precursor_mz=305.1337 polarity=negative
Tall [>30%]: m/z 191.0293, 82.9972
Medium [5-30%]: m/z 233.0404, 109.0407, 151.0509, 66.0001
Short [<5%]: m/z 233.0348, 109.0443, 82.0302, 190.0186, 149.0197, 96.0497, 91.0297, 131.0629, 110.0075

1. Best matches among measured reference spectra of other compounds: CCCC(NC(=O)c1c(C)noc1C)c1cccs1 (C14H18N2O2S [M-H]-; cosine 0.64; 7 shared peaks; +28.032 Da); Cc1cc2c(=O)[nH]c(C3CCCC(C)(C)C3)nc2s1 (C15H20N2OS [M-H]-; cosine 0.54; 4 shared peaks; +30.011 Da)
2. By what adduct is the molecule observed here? [M-H]-
3. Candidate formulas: C9H22N8S2 (+0.3 ppm), C16H22N2O2S (+2.5 ppm), C14H24FO4P (+4.4 ppm), C11H23ClN6S (+5.3 ppm), C10H22ClF3N4O (-8.0 ppm); 32 CHNOPSFCl formulas within 10 ppm
4. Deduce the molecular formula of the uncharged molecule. C16H22N2O2S
5. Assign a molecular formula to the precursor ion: C16H21N2O2S-
6. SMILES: CCC(CC)C(NC(=O)c1c(C)noc1C)c1cccs1
7. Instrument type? Bruker timsTOF Pro 2
8. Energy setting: 60 eV
9. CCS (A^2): 173.7
